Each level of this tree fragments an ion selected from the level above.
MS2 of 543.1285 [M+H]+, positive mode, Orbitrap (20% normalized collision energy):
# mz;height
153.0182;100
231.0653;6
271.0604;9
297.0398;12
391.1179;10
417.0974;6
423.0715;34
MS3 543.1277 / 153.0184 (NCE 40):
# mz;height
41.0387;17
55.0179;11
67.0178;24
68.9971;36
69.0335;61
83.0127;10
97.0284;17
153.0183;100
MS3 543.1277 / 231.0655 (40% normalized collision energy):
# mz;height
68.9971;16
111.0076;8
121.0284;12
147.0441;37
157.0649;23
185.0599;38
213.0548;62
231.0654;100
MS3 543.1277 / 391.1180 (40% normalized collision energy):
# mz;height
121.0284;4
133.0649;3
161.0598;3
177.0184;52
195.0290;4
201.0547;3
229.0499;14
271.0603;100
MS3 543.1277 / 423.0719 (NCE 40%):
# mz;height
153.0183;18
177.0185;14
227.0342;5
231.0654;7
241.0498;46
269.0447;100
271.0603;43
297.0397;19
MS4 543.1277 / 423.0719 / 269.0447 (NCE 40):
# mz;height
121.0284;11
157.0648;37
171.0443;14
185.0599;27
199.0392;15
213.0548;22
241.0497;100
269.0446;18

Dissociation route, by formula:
C30H23O10+, minus C23H18O6 gives C7H5O4+
C30H23O10+, minus C17H12O6 gives C13H11O4+
C30H23O10+, minus C7H4O4 gives C23H19O6+
C30H23O10+, minus C8H8O gives C22H15O9+, minus C7H6O4 gives C15H9O5+
FORMULA	C30H22O10
CLASS	Phenylpropanoids and polyketides > Flavonoids > Biflavonoids and polyflavonoids
SMILES	O=C1CC(c2ccc(O)cc2)Oc2c1c(O)cc(O)c2C1C(=O)c2c(O)cc(O)cc2OC1c1ccc(O)cc1
MAIN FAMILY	Clusiaceae
